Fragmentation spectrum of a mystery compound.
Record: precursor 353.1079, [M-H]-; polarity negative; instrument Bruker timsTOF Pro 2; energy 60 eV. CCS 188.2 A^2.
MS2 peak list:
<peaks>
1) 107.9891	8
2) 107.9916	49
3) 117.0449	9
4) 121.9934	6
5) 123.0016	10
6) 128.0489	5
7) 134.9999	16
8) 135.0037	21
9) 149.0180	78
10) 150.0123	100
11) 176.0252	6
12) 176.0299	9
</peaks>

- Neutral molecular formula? C18H18N4O2S
- Which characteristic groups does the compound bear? carboxylic acid, tertiary amine, benzene ring, piperazine, thiophene, pyrimidine
- Identify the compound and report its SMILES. O=C(O)c1ccccc1CN1CCN(c2ncnc3sccc23)CC1
